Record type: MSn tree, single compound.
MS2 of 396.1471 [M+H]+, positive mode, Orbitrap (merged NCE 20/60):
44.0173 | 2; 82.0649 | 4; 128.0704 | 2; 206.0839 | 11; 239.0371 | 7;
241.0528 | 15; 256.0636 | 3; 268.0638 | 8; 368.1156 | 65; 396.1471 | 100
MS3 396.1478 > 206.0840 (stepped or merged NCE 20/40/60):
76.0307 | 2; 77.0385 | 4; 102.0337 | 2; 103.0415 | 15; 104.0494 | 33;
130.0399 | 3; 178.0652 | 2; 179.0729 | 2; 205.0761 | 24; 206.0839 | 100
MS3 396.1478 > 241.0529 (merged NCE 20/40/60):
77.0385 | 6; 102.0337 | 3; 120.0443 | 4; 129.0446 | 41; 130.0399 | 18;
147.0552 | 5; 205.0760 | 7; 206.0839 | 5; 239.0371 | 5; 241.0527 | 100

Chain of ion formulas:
C22H23ClN3O2+ -(C8H13ClNO2)-> C14H10N2+
C22H23ClN3O2+ -(C8H13NO2)-> C14H10ClN2+
{"formula": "C22H22ClN3O2", "smiles": "CCOC(=O)C1CCN(c2nc(-c3ccc(Cl)cc3)nc3ccccc23)CC1"}
